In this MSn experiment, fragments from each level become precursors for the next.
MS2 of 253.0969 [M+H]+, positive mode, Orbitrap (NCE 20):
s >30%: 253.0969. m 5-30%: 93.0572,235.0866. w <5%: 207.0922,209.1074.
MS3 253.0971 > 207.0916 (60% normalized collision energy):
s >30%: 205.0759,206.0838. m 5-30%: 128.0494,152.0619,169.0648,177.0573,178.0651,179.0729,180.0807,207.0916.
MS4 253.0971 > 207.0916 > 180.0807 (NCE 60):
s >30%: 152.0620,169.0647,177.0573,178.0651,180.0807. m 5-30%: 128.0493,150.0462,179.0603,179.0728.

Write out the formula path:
C15H13N2O2+ -(CH2O2)-> C14H11N2+ -(CHN)-> C13H10N+
What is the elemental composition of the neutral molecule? C15H12N2O2
Putative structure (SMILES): O=C(O)c1cc2ccccc2n1Cc1ccncc1
